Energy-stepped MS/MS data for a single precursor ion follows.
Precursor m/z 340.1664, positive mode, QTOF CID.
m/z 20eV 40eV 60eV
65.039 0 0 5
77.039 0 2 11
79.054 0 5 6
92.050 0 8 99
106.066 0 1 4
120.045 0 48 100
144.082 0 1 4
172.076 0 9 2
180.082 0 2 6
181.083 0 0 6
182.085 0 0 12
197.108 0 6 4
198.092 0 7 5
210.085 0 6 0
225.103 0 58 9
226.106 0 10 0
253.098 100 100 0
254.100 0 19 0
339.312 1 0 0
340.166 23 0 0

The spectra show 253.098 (C15H13N2O2+) as the strongest signal at low energy, with 120.045 (C7H6NO+) taking its place at high energy.
ADDUCT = [M+H]+
FRAGMENTS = 253.098 C15H13N2O2+, 225.103 C14H13N2O+, 182.085 C12H10N2+, 120.045 C7H6NO+, 92.050 C6H6N+, 77.039 C6H5+
FORMULA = C19H21N3O3
NAME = 5-methyl-N-[2-methyl-5-(morpholine-4-carbonyl)phenyl]pyridine-3-carboxamide
SMILES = Cc1cncc(C(=O)Nc2cc(C(=O)N3CCOCC3)ccc2C)c1
